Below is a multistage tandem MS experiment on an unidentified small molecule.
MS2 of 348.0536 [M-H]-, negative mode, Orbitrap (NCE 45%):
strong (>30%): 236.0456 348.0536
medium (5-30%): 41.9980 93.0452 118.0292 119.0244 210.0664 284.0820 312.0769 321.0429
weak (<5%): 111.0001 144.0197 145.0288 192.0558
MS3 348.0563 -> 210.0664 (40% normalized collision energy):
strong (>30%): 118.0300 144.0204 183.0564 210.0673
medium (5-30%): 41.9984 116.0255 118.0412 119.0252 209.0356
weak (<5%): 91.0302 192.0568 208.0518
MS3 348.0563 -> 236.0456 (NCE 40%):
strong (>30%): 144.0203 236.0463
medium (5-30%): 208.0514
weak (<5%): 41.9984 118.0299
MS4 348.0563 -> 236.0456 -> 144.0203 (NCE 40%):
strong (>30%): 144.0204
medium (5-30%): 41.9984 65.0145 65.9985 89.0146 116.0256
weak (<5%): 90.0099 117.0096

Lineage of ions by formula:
C19H11ClN3O2- -(C7H3ClO)-> C12H8N3O-
C19H11ClN3O2- -(C6H5Cl)-> C13H6N3O2-
MolecularFormula: C19H12ClN3O2
Elucidated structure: O=C(Nc1cncc(-c2nc3ccccc3o2)c1)c1cccc(Cl)c1
